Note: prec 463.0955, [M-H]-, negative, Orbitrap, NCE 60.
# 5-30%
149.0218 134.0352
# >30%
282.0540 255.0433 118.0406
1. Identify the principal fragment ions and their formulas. 118.0406 C6H4N3-
2. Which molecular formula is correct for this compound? C22H18Cl2N8
3. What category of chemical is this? Diazines / Pyrimidines and pyrimidine derivatives
4. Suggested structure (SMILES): Cc1cnc(-c2cnc(NCCNc3ccc(C#N)cn3)nc2-c2ccc(Cl)cc2Cl)[nH]1
